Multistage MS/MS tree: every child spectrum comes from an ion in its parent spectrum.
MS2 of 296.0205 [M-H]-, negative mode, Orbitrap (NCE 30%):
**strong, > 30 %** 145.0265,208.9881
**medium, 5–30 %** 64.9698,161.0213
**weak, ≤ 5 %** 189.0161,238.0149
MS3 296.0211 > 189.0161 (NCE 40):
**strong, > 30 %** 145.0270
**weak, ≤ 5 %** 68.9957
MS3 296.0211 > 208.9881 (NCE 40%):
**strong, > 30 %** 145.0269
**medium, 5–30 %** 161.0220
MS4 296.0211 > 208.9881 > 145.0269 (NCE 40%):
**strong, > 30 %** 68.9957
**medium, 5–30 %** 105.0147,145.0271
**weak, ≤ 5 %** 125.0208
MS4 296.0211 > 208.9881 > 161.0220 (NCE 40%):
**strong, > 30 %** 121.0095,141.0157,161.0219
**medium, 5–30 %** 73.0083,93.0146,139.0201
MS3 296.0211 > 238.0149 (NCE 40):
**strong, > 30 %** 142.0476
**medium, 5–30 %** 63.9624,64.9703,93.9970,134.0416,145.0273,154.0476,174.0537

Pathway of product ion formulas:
C10H9F3NO4S- -(C2H2O2)-> C8H7F3NO2S-
{"formula": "C10H10F3NO4S", "smiles": "CN(CC(=O)O)S(=O)(=O)c1ccc(C(F)(F)F)cc1"}
